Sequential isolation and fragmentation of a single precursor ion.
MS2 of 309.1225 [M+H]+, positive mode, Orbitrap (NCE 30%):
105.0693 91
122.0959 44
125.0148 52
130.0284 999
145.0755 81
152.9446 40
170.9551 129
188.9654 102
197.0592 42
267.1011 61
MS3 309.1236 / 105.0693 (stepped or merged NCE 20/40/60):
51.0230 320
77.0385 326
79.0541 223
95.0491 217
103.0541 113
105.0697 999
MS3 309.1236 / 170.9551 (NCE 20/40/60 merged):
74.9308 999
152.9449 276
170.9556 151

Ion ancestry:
C18H17N2O3+, minus C10H8N2O3 gives C8H9+
1. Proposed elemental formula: C18H16N2O3
2. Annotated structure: N#Cc1cccc(C(=O)OCC(=O)NCCc2ccccc2)c1
